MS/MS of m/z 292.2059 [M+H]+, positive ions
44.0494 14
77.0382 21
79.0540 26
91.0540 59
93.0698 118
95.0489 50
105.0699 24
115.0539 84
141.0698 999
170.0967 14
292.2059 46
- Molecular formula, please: C21H25N
- Assigned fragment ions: 141.0698 C11H9+, 115.0539 C9H7+, 93.0698 C7H9+
- Is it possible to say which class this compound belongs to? Naphthalenes
- Any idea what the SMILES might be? CN(CC=CC#CC(C)(C)C)Cc1cccc2ccccc12
- Name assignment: terbinafine
- MS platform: Orbitrap ID-X
- CE: stepped or merged NCE 20/30/60
